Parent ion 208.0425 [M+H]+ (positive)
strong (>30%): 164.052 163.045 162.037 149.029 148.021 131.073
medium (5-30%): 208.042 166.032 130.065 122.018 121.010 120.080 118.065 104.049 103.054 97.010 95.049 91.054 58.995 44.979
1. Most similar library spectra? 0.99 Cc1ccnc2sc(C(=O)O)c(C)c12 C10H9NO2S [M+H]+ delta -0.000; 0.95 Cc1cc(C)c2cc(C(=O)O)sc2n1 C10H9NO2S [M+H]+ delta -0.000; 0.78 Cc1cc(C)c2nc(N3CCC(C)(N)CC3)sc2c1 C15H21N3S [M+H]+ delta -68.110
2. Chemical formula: C10H9NO2S
3. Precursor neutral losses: CO2 (carbon dioxide) to 164.052; CH2O2 (formic acid (or H2O + CO)) to 162.037
4. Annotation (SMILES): n1c(C)ccc2c(C)c(C(=O)O)sc12
5. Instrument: Orbitrap ID-X
6. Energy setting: NCE 60
